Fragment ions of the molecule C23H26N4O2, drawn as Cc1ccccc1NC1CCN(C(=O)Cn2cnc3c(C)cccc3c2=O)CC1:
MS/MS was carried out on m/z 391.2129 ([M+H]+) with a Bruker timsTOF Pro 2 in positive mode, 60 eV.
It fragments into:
dominant (above 30% of base peak): 143.0610,144.0451,173.0716. intermediate (5-30%): 116.0504. minor (below 5%): 89.0397,120.0813,131.0736,132.0456,146.0608.
Collision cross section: 189.6
